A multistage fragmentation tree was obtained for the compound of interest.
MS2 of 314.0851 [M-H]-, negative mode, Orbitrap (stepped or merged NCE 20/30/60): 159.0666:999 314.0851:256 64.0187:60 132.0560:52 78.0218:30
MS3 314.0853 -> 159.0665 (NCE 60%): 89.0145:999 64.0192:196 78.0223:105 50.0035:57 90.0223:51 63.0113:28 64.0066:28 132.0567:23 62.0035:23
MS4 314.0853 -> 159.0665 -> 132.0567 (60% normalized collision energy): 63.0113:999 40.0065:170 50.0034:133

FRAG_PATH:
C15H10F2N5O- -(C7H3F2NO)-> C8H7N4- -(CHN)-> C7H6N3-
Q: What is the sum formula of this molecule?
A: C15H11F2N5O
Q: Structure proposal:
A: O=C(Nc1ccc(F)c(F)c1)c1ccc2nnc(C3CC3)n2n1
Q: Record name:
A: 3-cyclopropyl-N-(3,4-difluorophenyl)-[1,2,4]triazolo[4,3-b]pyridazine-6-carboxamide
